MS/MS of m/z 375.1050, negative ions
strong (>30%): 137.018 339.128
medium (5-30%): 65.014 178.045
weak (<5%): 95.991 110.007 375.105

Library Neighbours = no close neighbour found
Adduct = [M+Cl]-
Neutral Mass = 340.1358
Formula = C18H20N4OS
Neutral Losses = ClH (hydrogen chloride) to 339.128
Groups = amide; benzene ring; pyrazole; thiazole
Smiles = Cc1nc(C)c(-c2cc(C(=O)NCCCc3ccccc3)n[nH]2)s1
Instrument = Orbitrap ID-X
Collision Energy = stepped or merged NCE 15/20/60
